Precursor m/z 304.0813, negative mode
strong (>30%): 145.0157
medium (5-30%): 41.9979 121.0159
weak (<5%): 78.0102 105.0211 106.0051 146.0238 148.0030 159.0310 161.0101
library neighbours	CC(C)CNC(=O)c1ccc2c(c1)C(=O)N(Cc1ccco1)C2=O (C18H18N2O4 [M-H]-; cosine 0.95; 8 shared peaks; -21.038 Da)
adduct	[M-H]-
formula	C15H15NO6
fragments	121.0159 C6H3NO2-, 105.0211 C6H3NO-, 41.9979 CNO-
diagnostic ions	41.9979 = cyanate
groups	carboxylic acid, imide, benzene ring
smiles	CC(C)CC(C(=O)O)N1C(=O)c2ccc(C(=O)O)cc2C1=O
instrument	Orbitrap ID-X
collision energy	NCE 60
